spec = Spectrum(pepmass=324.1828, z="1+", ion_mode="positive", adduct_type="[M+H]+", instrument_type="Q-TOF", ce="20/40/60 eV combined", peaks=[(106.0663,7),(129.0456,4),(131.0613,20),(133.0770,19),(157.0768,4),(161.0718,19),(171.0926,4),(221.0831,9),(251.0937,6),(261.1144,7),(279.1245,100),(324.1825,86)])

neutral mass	323.1746
formula	C18H21N5O
rdbe	11
smiles	CN(C)C(=O)c1c[nH]nc1C1CCCN(c2ccc(C#N)cc2)C1
name	3-[1-(4-cyanophenyl)piperidin-3-yl]-N,N-dimethyl-1H-pyrazole-4-carboxamide
